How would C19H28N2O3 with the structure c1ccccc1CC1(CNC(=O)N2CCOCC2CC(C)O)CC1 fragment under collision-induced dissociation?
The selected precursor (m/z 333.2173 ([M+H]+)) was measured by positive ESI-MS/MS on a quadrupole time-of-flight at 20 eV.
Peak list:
86.060[117] 128.107[54] 130.050[94] 145.102[56] 146.118[1000] 162.128[111] 172.097[69] 315.207[59] 333.218[594]
Ion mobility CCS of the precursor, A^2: 177.4
